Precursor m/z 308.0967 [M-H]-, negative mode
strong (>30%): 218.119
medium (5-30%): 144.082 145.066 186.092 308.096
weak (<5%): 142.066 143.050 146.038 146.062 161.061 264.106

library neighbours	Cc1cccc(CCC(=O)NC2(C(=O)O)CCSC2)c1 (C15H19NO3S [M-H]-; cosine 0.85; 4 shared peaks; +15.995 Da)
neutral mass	309.1035
formula	C15H19NO4S
groups	carboxylic acid; amide; methoxy; thioether; benzene ring
smiles	COc1ccccc1CCC(=O)NC1(C(=O)O)CCSC1
name	3-[3-(2-methoxyphenyl)propanamido]thiolane-3-carboxylic acid
instrument	Bruker timsTOF Pro 2
collision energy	stepped 20/40/60 eV
ccs	172.7
